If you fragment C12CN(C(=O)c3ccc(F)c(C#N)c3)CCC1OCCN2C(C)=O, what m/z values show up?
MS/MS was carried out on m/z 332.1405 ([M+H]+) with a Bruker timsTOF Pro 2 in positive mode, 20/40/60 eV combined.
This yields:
100.0187 | 4 "C7H2N+"; 120.0252 | 16 "C7H3FN+"; 126.0921 | 8 "C7H12NO+"; 148.0219 | 72 "C8H3FNO+"; 167.1190 | 10; 229.0773 | 6 "C13H10FN2O+"; 290.1308 | 100 "C15H17FN3O2+"; 332.1416 | 49 "C17H19FN3O3+"
CCS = 176.4
